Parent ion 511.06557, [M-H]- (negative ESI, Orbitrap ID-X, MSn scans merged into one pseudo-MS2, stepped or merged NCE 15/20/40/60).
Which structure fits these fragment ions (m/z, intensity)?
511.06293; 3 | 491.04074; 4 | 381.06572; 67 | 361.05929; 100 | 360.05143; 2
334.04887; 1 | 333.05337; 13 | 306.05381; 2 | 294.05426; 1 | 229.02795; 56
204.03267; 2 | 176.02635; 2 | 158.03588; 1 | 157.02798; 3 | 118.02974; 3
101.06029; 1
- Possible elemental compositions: C24H16Cl2F2N6O (-0.4 ppm), C16H22ClFN6O6S2 (+2.7 ppm), C20H17FN2O13 (+2.7 ppm); 333 CHNOPSFCl formulas within 5 ppm
- Deduce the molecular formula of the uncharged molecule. C24H16Cl2F2N6O
- What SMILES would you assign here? CC1=C(C(=O)Nc2cc3cn[nH]c3cc2F)C(c2ccc(Cl)cc2F)N=C(c2ccnc(Cl)c2)N1
